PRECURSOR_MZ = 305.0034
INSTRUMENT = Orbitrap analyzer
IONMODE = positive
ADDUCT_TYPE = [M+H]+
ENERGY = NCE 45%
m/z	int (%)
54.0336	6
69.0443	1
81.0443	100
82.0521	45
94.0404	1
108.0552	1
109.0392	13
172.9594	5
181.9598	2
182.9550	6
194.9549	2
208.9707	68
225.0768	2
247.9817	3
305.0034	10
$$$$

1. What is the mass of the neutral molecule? 303.9960
2. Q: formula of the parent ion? C12H10BrN4O+
3. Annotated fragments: 208.9707 C8H6BrN2+, 82.0521 C4H6N2+, 81.0443 C4H5N2+
4. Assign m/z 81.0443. C4H5N2+
5. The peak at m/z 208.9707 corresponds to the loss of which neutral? C4H4N2O
6. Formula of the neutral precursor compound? C12H9BrN4O
7. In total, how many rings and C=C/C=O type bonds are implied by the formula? 10
8. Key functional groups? benzene ring; imidazole; aryl bromide
9. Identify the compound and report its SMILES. Brc1cccc(-c2noc(Cn3ccnc3)n2)c1
